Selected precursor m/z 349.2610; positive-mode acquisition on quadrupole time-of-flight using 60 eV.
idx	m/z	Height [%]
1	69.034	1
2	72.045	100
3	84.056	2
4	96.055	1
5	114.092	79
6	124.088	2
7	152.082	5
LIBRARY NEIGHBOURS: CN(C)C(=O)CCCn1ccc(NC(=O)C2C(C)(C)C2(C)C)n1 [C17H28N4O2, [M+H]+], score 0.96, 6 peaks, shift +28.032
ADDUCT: [M+H]+
FORMULA: C19H32N4O2
GROUPS: amide, pyrazole
SMILES: CC(C)C1CCC(C(=O)Nc2ccn(CCCC(=O)N(C)C)n2)CC1
